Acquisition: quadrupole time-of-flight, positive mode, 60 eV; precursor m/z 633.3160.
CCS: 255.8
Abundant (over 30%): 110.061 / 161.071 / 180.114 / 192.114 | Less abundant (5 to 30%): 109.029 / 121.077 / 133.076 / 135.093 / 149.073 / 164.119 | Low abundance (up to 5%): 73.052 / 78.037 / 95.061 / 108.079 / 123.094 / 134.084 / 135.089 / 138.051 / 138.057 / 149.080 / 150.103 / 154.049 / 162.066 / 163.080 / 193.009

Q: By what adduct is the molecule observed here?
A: [2M+H]+
Q: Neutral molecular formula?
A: C16H20N4O3
Q: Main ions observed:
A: 192.114 C10H14N3O+, 180.114 C9H14N3O+, 110.061 C6H8NO+
Q: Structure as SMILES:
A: Cc1ccoc1C(=O)NCC1CC(=O)N(C)C1c1cnn(C)c1
